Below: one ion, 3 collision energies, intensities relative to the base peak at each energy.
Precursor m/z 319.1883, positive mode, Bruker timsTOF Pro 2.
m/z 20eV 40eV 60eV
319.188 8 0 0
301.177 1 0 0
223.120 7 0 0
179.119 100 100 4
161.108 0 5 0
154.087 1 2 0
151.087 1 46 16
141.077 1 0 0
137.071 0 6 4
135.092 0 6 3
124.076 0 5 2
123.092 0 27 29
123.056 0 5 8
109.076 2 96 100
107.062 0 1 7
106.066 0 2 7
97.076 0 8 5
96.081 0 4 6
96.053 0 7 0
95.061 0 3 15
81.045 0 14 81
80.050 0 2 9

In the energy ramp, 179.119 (C10H15N2O+) starts as the base peak and 109.076 (C6H9N2+) ends as it.
Precursor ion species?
[M+H]+
Fragment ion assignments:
179.119 C10H15N2O+, 151.087 C8H11N2O+, 123.092 C7H11N2+, 109.076 C6H9N2+, 95.061 C5H7N2+, 81.045 C4H5N2+
Formula:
C15H22N6O2
Structure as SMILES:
O=C(NC1CCCOC1c1cnn(CC)c1)C(C)n1cncn1
